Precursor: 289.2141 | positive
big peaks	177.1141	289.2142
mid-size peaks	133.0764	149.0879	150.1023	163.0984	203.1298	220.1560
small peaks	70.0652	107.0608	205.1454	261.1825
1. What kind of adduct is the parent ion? [M+H]+
2. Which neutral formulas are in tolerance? C17H27F3 (+1.2 ppm), C15H24N6 (+2.0 ppm), C14H29ClN4 (-4.3 ppm), C19H28O2 (-7.3 ppm); 7 CHNOPSFCl formulas within 10 ppm
3. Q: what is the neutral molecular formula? C15H24N6
4. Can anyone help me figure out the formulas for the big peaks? 203.1298 C11H15N4+; 177.1141 C9H13N4+; 150.1023 C8H12N3+
5. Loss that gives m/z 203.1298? C4H10N2
6. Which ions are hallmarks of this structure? 70.0652 = pyrrolinium (proline/pyrrolidine immonium)
7. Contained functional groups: secondary amine, tertiary amine, piperazine, pyrrolidine, pyrimidine
8. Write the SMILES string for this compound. c1nc(NC2CC2)cc(N2CCN(C3CCNC3)CC2)n1
9. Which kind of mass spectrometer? Bruker timsTOF Pro 2
10. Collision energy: stepped 20/40/60 eV
11. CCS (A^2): 175.7
